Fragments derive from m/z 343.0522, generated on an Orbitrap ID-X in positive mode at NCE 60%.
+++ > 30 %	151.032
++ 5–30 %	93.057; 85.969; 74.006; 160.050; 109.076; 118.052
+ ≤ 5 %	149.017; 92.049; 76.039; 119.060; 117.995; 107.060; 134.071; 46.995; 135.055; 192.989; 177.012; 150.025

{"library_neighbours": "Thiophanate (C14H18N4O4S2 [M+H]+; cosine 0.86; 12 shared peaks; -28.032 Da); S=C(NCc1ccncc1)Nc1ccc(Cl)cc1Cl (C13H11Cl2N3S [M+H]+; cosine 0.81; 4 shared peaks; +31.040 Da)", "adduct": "[M+H]+", "formula": "C12H14N4O4S2", "precursor_ion": "C12H15N4O4S2+", "groups": "methoxy, aniline nitrogen, carbamate, thiol, benzene ring", "smiles": "N(C(=O)OC)=C(S)Nc1ccccc1NC(S)=NC(=O)OC", "name": "dimethyl 4,4-o-phenylene-bis (3-thiophanate)"}
